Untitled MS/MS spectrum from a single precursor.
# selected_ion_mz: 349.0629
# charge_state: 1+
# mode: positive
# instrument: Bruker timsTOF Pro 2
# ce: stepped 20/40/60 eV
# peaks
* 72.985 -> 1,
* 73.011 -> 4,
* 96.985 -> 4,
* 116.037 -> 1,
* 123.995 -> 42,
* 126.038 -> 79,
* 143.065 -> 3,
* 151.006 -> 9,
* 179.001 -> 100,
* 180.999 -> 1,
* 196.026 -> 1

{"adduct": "[M+H]+", "neutral_mass": "348.0560", "precursor_ion": "C14H14ClN6OS+", "fragments": "126.038 C6H8NS+, 123.995 C6H3ClN+", "formula": "C14H13ClN6OS", "rdbe": "11", "groups": "amide; benzene ring; thiazole; aryl chloride", "name": "2-chloro-N-[1-(4-methyl-1,3-thiazol-2-yl)ethyl]-4-(1H-1,2,3,4-tetrazol-1-yl)benzamide", "smiles": "Cc1csc(C(C)NC(=O)c2ccc(-n3cnnn3)cc2Cl)n1"}
